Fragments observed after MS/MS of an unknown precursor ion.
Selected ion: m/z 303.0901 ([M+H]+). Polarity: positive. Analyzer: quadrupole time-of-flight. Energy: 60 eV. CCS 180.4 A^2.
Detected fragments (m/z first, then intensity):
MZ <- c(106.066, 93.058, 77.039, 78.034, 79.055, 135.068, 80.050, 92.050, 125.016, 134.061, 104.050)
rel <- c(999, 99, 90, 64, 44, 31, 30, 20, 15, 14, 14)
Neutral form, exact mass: 302.0822. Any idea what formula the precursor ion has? C16H16ClN2O2+. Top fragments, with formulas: 106.066 C7H8N+; 93.058 C6H7N+; 78.034 C5H4N+; 77.039 C6H5+. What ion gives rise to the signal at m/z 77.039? C6H5+. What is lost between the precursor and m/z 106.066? C9H8ClNO2. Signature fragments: 77.039 = phenyl. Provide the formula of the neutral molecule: C16H15ClN2O2. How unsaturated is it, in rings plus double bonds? 10. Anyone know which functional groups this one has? amide; benzene ring; pyridine; aryl chloride. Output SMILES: O=C(CCc1ccncc1)Nc1cc(Cl)cc2c1OCC2.
